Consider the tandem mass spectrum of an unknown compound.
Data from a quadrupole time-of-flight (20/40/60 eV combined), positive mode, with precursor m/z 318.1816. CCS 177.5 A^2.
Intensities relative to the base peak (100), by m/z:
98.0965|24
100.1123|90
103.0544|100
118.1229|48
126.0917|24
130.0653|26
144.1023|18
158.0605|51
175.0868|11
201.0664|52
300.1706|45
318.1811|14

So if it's [M+H]+, the molecule itself is 318.1816 - 1.0073 = 317.1743 Da.
Within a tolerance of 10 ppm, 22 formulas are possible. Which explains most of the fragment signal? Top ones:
C8H25FN7O3P +0.9 ppm, 75%
C17H23N3O3 +1.2 ppm, 100%
C10H20FN9O2 +6.1 ppm, 82%
C13H19N9O +9.7 ppm, 76%
Highest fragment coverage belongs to C17H23N3O3, which deviates by +1.2 ppm and has RDBE 8.
Here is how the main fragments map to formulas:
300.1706 C17H22N3O2+, loss of water (H2O)
201.0664 C11H9N2O2+, loss of C6H15NO
158.0605 C10H8NO+, loss of C7H16N2O2
118.1229 C6H16NO+, loss of C11H8N2O2
100.1123 C6H14N+, loss of C11H10N2O3
The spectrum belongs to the C17H23N3O3 compound CCN(CC(C)(C)O)C(=O)NCc1coc(-c2ccccc2)n1.
